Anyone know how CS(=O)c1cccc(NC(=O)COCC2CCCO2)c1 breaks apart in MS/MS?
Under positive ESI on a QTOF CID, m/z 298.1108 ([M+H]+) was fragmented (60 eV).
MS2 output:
77.0390 <10> (C6H5+)
85.0650 <19> (C5H9O+)
92.0501 <11> (C6H6N+)
93.0578 <85> (C6H7N+)
104.0500 <100> (C7H6N+)
105.0577 <94> (C7H7N+)
106.0651 <23> (C7H8N+)
133.0527 <20> (C8H7NO+)
139.0463 <11> (C7H9NS+)
141.0248 <18> (C6H7NOS+)
151.0456 <9> (C8H9NS+)
153.0249 <48> (C7H7NOS+)
CCS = 171.0
